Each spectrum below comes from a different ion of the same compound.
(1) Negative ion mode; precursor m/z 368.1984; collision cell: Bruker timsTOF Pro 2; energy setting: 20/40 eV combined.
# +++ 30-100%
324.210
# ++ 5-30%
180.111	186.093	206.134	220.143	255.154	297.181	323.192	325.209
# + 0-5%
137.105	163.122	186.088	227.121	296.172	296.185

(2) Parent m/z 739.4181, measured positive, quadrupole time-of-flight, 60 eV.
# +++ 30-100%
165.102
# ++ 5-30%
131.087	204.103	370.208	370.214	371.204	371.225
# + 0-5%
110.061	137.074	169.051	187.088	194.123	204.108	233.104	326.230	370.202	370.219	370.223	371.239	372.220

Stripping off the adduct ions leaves 369.2057 from 368.1984 as [M-H]-, 369.2054 from 739.4181 as [2M+H]+.
Formula	C21H27N3O3
Fragments	from the [M-H]- precursor, 324.210 C20H26N3O-, 227.121 C14H15N2O-, 186.093 C12H12NO-
Name	1-[1-ethyl-3-(propan-2-yl)-1H-pyrazole-4-carbonyl]-4-phenylpiperidine-4-carboxylic acid
Smiles	CCn1cc(C(=O)N2CCC(C(=O)O)(c3ccccc3)CC2)c(C(C)C)n1
